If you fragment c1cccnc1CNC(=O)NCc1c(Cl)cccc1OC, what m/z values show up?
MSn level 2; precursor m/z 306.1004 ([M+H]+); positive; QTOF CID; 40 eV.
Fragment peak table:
mass/charge: 91.055; 92.050; 109.077; 125.016; 127.032; 135.056; 155.027
rel_int: 0.02; 1.00; 0.37; 0.32; 0.06; 0.35; 0.34
ann: C7H7+; C6H6N+; C6H9N2+; C7H6Cl+; C7H8Cl+; C7H7N2O+; C8H8ClO+
CCS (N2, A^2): 167.8
